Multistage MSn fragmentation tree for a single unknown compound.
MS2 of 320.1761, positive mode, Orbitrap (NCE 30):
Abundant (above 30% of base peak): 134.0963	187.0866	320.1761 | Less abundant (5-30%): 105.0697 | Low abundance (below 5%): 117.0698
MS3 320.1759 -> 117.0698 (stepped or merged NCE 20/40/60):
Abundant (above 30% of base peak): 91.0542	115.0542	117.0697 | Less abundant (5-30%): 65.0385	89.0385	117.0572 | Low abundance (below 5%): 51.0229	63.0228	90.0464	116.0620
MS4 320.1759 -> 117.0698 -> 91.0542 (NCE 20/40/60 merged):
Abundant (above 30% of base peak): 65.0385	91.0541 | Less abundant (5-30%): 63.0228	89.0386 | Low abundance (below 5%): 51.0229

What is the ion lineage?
C20H22N3O+ -(C11H13N3O)-> C9H9+ -(C2H2)-> C7H7+
- Ion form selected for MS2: [M+H]+
- Based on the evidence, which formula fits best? C20H21N3O
- Please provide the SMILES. Cn1c(C2CC(=O)N(CCc3ccccc3)C2)nc2ccccc21
